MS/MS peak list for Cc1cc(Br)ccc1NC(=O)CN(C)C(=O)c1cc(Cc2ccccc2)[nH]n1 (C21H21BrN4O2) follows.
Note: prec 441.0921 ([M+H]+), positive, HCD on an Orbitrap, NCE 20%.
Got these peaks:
big peaks, above 30% of base peak	228.113 [C13H14N3O+] 256.108 [C14H14N3O2+]
mid-size peaks, 5-30%	203.082 [C11H11N2O2+]
small peaks, below 5%	185.072
